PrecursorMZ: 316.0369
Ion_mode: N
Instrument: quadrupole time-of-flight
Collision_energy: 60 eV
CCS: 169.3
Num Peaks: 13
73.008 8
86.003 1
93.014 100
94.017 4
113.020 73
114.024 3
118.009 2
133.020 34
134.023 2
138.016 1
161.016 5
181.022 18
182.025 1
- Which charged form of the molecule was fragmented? [M-H]-
- What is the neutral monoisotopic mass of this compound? 317.0434
- Formulas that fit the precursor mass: C15H9F2N3OS (+2.3 ppm), C12H16ClN3OS2 (+5.8 ppm), C17H7F4NO (-6.9 ppm); 72 CHNOPSFCl formulas within 10 ppm
- Empirical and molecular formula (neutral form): C15H9F2N3OS
- Fragment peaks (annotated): 113.020 C6H3F2-, 93.014 C6H2F-, 73.008 C6H-
- Predicted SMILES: O=C(Nc1nc(-c2ccccc2)ns1)c1ccc(F)cc1F
